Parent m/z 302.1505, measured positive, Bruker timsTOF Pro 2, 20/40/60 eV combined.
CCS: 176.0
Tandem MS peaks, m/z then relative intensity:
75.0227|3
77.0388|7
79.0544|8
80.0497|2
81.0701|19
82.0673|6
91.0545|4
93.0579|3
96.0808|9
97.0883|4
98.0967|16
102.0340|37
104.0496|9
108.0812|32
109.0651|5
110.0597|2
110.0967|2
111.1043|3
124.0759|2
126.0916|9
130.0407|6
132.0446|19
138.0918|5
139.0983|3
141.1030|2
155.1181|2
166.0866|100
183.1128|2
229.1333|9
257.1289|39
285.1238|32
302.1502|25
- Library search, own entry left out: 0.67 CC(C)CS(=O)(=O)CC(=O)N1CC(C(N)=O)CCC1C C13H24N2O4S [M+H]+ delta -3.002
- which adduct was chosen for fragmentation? [M+H]+
- What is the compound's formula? C16H19N3O3
- Assign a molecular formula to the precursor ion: C16H20N3O3+
- Tentative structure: CC1CCC(C(N)=O)CN1C(=O)COc1ccc(C#N)cc1
- What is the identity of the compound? 1-[2-(4-cyanophenoxy)acetyl]-6-methylpiperidine-3-carboxamide
